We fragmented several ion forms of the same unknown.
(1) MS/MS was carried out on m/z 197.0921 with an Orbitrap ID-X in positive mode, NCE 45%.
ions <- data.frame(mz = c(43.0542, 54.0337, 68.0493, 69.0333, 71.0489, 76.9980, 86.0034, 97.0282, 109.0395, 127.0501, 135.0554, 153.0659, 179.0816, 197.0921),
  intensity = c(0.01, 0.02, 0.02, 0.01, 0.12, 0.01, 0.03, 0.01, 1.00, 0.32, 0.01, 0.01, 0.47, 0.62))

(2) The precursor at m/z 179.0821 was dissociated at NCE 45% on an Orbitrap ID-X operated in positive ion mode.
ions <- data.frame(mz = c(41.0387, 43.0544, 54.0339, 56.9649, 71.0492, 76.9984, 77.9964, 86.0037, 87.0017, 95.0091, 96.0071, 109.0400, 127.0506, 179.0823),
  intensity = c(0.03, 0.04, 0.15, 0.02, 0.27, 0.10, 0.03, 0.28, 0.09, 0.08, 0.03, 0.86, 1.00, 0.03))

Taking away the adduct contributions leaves 196.0848 from 197.0921 as [M+H]+, 196.0854 from 179.0821 as [M+H-H2O]+.
Deduce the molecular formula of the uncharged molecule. C9H12N2O3
Determine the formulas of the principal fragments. from the [M+H]+ precursor, 179.0816 C9H11N2O2+; 127.0501 C5H7N2O2+; 109.0395 C5H5N2O+; 71.0489 C4H7O+
Annotation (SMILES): Cn1nc(C(=O)O)cc1C1CCCO1
